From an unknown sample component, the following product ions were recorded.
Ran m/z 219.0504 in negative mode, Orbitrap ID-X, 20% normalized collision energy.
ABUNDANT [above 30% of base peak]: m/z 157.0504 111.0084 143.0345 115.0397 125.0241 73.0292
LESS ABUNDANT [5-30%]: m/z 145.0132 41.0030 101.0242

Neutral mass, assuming [M-H]-: 219.0504 + 1.0073 = 220.0577 Da.
My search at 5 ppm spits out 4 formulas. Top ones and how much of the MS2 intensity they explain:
C7H7F3N4O +2.2 ppm, 5%
C8H12O7 -2.8 ppm, 95%
C9H13FO3S +3.3 ppm, 57%
C8H12O7 accounts for m/z 157.0504 as C7H9O4-, something the runner-up C9H13FO3S cannot do.
Top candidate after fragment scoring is C8H12O7 at -2.8 ppm with RDBE 3.
Fragment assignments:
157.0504 C7H9O4-, loss of CH2O3
145.0132 C5H5O5-, loss of C3H6O2
143.0345 C6H7O4-, loss of C2H4O3
125.0241 C6H5O3-, loss of C2H6O4
115.0397 C5H7O3-, loss of C3H4O4
111.0084 C5H3O3-, loss of C3H8O4
73.0292 C3H5O2-, loss of C5H6O5
Portions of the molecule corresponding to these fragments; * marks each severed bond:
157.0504 *CC(*)(CC(=O)OC)C(=O)OC
145.0132 *C(O)(CC(=O)O)C(=O)OC
73.0292 *CC(=O)OC
Compound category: Organic acids and derivatives > Carboxylic acids and derivatives > Tricarboxylic acids and derivatives
Assigned: dimethyl / C8H12O7 / COC(=O)CC(O)(CC(=O)O)C(=O)OC
